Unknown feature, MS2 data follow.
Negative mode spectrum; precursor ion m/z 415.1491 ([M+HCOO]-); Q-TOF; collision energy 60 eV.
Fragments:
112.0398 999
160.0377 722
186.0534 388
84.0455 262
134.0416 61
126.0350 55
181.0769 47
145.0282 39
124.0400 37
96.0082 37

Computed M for [M+HCOO]-: 415.1491 - 44.9982 = 370.1509
Accurate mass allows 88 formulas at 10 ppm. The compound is C18H21F3N2O3 (+1.3 ppm, 8 rings plus double bonds).
Interpretation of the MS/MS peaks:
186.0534 C9H7F3N-, loss of C10H15NO5
160.0377 C7H5F3N-, loss of C12H17NO5
134.0416 C8H5FN-, loss of C11H17F2NO5
112.0398 C5H6NO2-, loss of C14H16F3NO3
84.0455 C4H6NO-, loss of C15H16F3NO4
Verdict: O=C(CC1(O)CCCC1)NC1CCN(c2ccccc2C(F)(F)F)C1=O (formula C18H21F3N2O3).
Isomers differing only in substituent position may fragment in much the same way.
